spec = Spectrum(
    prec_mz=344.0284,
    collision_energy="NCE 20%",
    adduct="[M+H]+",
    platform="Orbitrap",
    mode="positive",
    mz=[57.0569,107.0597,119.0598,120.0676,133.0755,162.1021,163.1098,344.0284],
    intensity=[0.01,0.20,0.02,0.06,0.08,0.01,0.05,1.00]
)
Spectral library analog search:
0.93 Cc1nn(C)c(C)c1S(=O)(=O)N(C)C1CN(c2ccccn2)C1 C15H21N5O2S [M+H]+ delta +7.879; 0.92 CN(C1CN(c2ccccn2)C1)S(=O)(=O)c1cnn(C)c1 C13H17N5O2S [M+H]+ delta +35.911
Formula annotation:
C13H14ClN3O2S2
Annotated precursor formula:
C13H15ClN3O2S2+
Interpreted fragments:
133.0755 C8H9N2+; 120.0676 C7H8N2+; 107.0597 C6H7N2+
Which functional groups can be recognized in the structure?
sulfonamide, pyridine, thiophene, aryl chloride
Structure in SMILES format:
CN(C1CN(c2ccccn2)C1)S(=O)(=O)c1ccc(Cl)s1
